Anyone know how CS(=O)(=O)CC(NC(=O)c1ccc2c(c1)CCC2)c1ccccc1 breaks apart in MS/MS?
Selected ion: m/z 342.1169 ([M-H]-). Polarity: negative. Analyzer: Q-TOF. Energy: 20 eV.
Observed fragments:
Intense	78.987 [CH3O2S-],93.003 [C2H5O2S-],262.124 [C18H16NO-],342.118 [C19H20NO3S-]
Moderate	63.964 [O2S-],160.077 [C10H10NO-]
Faint	77.978 [CH2O2S-]
Ion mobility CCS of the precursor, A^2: 188.9
